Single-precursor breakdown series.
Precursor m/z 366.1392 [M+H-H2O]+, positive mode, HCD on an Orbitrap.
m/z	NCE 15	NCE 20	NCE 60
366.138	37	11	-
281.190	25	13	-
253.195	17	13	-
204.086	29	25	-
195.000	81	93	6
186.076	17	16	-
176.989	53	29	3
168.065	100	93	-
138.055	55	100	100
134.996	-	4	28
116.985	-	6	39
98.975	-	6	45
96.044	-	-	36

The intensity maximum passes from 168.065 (C8H10NO3+) at low energy to 138.055 (C7H8NO2+) at high energy.
Question: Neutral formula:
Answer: C14H25NO11
Question: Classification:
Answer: Organic oxygen compounds / Organooxygen compounds
Question: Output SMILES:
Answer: O1C(CO)C(O)C(O)C(O)C1OC1C(CO)OC(O)C(NC(C)=O)C1O
Question: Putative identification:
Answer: N-acetyllactosamine
